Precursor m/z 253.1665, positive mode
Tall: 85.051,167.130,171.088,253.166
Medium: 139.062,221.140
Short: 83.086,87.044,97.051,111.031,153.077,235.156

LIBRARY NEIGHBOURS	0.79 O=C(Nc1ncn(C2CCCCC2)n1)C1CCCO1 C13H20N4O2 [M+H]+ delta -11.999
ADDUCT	[M+H]+
CANDIDATE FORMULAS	C9H21FN4O3 (-2.2 ppm), C12H20N4O2 (+2.4 ppm), C11H25ClN2O2 (-4.9 ppm), C7H21ClN8 (+5.8 ppm), C11H24O6 (+7.7 ppm); 6 CHNOPSFCl formulas within 10 ppm
FORMULA	C12H20N4O2
FRAGMENTS	221.140 C11H17N4O+, 171.088 C6H11N4O2+, 167.130 C8H15N4+, 139.062 C5H7N4O+, 85.051 C2H5N4+
GROUPS	amide; methoxy
NAME	N-(1-cyclohexyl-1H-1,2,4-triazol-3-yl)-3-methoxypropanamide
SMILES	COCCC(=O)Nc1ncn(C2CCCCC2)n1
INSTRUMENT	Bruker timsTOF Pro 2
COLLISION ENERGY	20 eV
CCS	160.7
